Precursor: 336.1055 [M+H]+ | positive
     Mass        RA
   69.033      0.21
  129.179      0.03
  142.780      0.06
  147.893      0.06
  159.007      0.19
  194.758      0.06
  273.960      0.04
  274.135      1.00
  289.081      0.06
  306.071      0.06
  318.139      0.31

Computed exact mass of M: 335.0991. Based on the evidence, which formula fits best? C17H18FNO3S. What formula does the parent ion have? C17H19FNO3S+. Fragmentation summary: 306.071 C16H15FO3S+, 69.033 C4H5O+. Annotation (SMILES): Cc1ccc(S(=O)(=O)NCC2CCOc3ccccc32)c(F)c1. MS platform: Bruker timsTOF Pro 2. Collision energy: 40 eV. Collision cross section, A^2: 180.9.
